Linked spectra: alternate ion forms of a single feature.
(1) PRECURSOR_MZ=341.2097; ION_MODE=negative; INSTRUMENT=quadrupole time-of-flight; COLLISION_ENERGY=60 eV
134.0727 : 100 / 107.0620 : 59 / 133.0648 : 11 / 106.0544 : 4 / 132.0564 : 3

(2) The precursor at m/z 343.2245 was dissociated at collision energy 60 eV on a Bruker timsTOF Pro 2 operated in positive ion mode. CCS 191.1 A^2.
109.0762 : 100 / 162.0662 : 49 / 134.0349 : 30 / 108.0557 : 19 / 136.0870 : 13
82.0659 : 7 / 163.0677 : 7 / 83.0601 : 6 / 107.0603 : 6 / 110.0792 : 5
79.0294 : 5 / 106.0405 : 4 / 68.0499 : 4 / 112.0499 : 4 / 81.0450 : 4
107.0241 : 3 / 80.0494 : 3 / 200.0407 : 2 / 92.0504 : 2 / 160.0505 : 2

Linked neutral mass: 342.2170 from 341.2097 as [M-H]-, 342.2172 from 343.2245 as [M+H]+
Q: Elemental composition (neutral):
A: C18H26N6O
Q: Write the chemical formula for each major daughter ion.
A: from the [M-H]- precursor, 134.0727 C7H8N3-, 107.0620 C6H7N2-, 106.0544 C6H6N2-
Q: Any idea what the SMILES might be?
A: Cc1nn(C(C)(C)C)cc1C(C)NC(=O)Nc1cnc(C2CC2)nc1
